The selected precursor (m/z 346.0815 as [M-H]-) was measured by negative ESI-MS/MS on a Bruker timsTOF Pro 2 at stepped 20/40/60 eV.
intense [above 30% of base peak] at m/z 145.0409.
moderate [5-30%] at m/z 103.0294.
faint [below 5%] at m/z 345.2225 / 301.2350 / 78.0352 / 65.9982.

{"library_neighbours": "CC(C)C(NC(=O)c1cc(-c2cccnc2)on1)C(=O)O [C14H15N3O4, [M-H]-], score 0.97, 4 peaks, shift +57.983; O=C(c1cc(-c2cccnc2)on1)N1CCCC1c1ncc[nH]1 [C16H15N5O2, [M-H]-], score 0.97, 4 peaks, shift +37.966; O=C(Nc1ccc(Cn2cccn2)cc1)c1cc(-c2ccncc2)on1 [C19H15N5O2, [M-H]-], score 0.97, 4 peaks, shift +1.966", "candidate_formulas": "C9H19FN3O8P (-1.7 ppm), C17H12F3N3O2 (+1.8 ppm), C14H14ClN7O2 (-2.8 ppm), C16H14FN3O5 (-8.6 ppm); 89 CHNOPSFCl formulas within 10 ppm", "formula": "C17H12F3N3O2", "precursor_ion": "C17H11F3N3O2-", "groups": "amide; benzene ring; pyridine; trifluoromethyl", "smiles": "Cc1cc(NC(=O)c2cc(-c3cccnc3)on2)cc(C(F)(F)F)c1"}
